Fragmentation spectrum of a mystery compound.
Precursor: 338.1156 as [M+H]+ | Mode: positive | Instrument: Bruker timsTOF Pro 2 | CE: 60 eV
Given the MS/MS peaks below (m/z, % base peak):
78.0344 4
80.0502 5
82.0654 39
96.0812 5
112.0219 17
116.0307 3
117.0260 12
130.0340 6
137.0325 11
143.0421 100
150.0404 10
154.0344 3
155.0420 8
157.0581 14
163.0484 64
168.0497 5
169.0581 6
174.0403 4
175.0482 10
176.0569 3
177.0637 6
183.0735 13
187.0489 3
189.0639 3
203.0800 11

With [M+H]+ as the ion type, we get M = 338.1156 - 1.0073 = 337.1083.
Elemental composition C13H18F3N3O2S (+3.4 ppm, RDBE 5), picked from 68 formulas within 10 ppm.
Subformula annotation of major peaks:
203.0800 C9H10F3N2+, loss of C4H9NO2S
163.0484 C6H6F3N2+, loss of C7H13NO2S
117.0260 C4H3F2N2+, loss of C9H16FNO2S
112.0219 C5H6NS+, loss of C8H13F3N2O2
82.0654 C5H8N+, loss of C8H11F3N2O2S
Verdict: c1(C2CCN(S(=O)(=O)CCC=C)CC2)ncc(C(F)(F)F)[nH]1 (formula C13H18F3N3O2S).
